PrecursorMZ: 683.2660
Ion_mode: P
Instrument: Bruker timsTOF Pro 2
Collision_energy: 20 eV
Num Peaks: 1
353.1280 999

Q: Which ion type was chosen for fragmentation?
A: [2M+Na]+
Q: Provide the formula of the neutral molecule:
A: C18H19FN2O3
